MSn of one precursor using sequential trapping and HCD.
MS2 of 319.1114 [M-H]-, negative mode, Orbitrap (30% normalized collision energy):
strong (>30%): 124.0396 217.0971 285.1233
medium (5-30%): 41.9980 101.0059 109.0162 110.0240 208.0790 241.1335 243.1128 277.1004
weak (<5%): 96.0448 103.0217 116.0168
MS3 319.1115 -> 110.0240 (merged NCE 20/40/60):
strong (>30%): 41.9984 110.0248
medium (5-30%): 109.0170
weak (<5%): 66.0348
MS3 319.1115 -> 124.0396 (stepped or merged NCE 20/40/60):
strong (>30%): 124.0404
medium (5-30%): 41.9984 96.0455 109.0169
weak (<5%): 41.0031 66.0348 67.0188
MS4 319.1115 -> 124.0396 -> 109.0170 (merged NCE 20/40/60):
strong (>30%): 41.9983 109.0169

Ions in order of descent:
C16H19N2O3S- -(C11H15NOS)-> C5H4NO2-
C16H19N2O3S- -(C10H13NOS)-> C6H6NO2- -(CH3)-> C5H3NO2-
Formula	C16H20N2O3S
Smiles	Cc1cc(C)c(NC(=O)CN2C(=O)CSC(C)C2=O)c(C)c1
